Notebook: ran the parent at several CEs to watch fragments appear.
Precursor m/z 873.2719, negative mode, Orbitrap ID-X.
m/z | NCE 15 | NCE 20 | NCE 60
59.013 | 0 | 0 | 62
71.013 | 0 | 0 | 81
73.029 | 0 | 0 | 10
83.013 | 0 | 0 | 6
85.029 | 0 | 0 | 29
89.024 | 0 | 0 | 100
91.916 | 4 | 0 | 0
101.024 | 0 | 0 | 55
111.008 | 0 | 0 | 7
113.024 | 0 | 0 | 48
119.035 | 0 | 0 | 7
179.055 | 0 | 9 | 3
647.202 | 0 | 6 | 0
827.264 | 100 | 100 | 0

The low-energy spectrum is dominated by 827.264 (C30H51O26-), the high-energy spectrum by 89.024 (C3H5O3-).
Adduct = [M+HCOO]-
Fragments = 827.264 C30H51O26-; 113.024 C5H5O3-; 101.024 C4H5O3-; 89.024 C3H5O3-; 85.029 C4H5O2-; 73.029 C3H5O2-; 71.013 C3H3O2-; 59.013 C2H3O2-
Formula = C30H52O26
Class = Carbohydrates and carbohydrate conjugates
Np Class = Carbohydrates / Saccharides
Smiles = OCC1OC(OC2(COC3(COC4(COC5(CO)OC(CO)C(O)C5O)OC(CO)C(O)C4O)OC(CO)C(O)C3O)OC(CO)C(O)C2O)C(O)C(O)C1O
Name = 1F-Fructofuranosylnystose
